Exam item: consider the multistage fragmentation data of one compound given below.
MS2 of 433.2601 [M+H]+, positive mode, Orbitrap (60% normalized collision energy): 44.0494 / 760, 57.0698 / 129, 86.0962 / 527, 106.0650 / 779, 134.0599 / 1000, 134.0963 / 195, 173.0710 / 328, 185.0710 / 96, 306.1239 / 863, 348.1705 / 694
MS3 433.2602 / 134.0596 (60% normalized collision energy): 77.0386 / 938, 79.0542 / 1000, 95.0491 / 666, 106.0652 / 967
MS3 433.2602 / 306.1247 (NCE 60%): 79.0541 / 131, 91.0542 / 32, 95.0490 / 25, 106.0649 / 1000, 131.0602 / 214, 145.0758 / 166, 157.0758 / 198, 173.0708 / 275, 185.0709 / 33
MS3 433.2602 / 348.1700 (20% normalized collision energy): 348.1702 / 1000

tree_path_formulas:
C26H33N4O2+, minus C18H25N3O gives C8H8NO+
C26H33N4O2+, minus C8H17N gives C18H16N3O2+
C26H33N4O2+, minus C5H11N gives C21H22N3O2+
- what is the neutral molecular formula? C26H32N4O2
- Annotated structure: CCCCN1CC(c2nc3ccccc3n2CC(=O)N(c2ccccc2)C(C)C)CC1=O
